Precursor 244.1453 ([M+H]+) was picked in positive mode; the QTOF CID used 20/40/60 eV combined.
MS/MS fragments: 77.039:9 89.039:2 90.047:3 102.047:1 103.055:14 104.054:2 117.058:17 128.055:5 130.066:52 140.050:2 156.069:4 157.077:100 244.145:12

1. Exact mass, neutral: 243.1372
2. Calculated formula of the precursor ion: C14H18N3O+
3. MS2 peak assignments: 157.077 C10H9N2+, 130.066 C9H8N+, 117.058 C8H7N+
4. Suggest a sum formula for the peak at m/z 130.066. C9H8N+
5. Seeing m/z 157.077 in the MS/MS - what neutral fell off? C4H9NO
6. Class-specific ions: 77.039 = phenyl
7. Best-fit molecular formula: C14H17N3O
8. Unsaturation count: 8
9. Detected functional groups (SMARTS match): secondary amine, benzene ring, pyrazole
10. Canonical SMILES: c1ccn(-c2ccccc2CNC2CCOC2)n1
